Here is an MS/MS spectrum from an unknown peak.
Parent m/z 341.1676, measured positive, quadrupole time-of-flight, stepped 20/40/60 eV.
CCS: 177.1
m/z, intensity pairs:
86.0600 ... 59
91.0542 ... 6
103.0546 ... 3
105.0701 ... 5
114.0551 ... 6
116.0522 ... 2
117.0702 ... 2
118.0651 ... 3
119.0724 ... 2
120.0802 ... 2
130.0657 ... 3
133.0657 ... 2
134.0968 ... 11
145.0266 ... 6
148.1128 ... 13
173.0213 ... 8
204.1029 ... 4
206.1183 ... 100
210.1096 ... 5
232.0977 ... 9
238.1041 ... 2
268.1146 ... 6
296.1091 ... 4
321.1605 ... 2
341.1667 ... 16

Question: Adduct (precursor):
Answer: [M+H]+
Question: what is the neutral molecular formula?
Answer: C17H22F2N2O3
Question: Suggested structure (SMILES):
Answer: CCN1C(=O)COC(C(=O)NCCC(C)(F)F)C1c1ccccc1
Question: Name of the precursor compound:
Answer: (2S,3R)-N-(3,3-difluorobutyl)-4-ethyl-5-oxo-3-phenylmorpholine-2-carboxamide
